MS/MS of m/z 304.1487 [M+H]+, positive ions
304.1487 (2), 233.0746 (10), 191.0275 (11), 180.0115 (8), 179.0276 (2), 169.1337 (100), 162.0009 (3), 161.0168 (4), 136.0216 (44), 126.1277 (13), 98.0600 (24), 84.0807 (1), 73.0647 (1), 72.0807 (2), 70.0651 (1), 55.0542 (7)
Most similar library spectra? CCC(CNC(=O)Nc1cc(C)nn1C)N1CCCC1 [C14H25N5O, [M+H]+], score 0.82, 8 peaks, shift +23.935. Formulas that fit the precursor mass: C13H19F6N (-2.5 ppm), C16H21N3OS (+2.9 ppm), C10H23F2N3O3S (-4.6 ppm); 14 CHNOPSFCl formulas within 5 ppm. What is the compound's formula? C16H21N3OS. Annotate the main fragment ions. 169.1337 C9H17N2O+, 136.0216 C7H6NS+, 98.0600 C5H8NO+. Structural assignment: O=C(NCCCCN1CCCC1)c1nc2ccccc2s1. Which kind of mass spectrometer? Orbitrap ID-X. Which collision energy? NCE 45%.
